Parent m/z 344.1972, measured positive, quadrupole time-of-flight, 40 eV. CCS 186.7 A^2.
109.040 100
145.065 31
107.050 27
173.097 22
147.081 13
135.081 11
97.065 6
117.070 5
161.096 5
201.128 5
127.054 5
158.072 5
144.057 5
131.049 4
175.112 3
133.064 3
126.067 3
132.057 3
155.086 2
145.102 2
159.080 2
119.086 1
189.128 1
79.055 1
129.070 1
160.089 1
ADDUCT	[M+H]+
NEUTRAL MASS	343.1896
FORMULA	C19H25N3O3
SMILES	CCOc1ccc(C2(CNC(=O)c3ccn(C)n3)CCOCC2)cc1
